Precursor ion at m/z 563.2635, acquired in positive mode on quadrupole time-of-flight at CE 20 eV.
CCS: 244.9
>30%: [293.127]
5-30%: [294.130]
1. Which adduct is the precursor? [2M+Na]+
2. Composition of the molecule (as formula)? C16H18N2O2
3. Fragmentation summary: 293.127 C16H18N2NaO2+
